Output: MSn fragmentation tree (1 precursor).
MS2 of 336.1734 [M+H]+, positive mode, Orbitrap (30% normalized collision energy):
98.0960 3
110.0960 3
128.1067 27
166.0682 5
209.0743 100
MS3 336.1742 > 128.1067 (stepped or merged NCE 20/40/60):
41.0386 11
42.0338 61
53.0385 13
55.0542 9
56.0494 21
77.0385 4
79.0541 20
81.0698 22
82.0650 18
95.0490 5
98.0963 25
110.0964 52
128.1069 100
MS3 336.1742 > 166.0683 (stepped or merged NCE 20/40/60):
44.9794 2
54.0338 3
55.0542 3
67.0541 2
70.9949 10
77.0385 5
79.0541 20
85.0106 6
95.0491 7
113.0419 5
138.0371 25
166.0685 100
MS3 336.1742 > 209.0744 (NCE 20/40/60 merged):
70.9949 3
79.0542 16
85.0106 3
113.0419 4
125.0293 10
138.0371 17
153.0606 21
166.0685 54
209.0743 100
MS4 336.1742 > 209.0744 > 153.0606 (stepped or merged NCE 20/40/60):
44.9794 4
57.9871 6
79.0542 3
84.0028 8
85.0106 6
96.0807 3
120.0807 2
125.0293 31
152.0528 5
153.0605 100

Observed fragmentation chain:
C17H26N3O2S+ -(C10H12N2OS)-> C7H14NO+
C17H26N3O2S+ -(C8H14N2O2)-> C9H12NS+
C17H26N3O2S+ -(C7H13NO)-> C10H13N2OS+ -(C2H2NO)-> C8H11NS+
Chemical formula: C17H25N3O2S. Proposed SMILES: O=C(NCCc1nc2c(s1)CCCC2)N1CCC2(CCO2)CC1.
